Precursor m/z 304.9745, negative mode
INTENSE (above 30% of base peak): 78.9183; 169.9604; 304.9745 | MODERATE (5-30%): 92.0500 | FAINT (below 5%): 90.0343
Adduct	[M-H]-
Formula	C13H11BrN2S
Fragments	169.9604 C6H5BrN-, 92.0500 C6H6N-, 90.0343 C6H4N-, 78.9183 Br-
Diagnostic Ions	78.9183 = bromide
Smiles	S=C(Nc1ccccc1)Nc1ccccc1Br
Instrument	Orbitrap ID-X
Collision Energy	merged NCE 15/20/60
